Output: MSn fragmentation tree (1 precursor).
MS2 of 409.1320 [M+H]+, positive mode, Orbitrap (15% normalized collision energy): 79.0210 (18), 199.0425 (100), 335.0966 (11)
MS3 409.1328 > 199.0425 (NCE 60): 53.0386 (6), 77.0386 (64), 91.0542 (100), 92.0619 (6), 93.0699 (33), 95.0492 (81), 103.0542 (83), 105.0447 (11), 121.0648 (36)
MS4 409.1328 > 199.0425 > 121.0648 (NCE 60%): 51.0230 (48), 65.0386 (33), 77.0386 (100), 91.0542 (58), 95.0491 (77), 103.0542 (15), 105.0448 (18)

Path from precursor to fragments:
C20H25O7S+ -(C11H14O4)-> C9H11O3S+ -(CH2O2S)-> C8H9O+
MolecularFormula:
C20H24O7S
Best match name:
Tesaglitazar
Molecular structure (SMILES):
C(COc1ccc(CC(OCC)C(=O)O)cc1)c1ccc(OS(C)(=O)=O)cc1
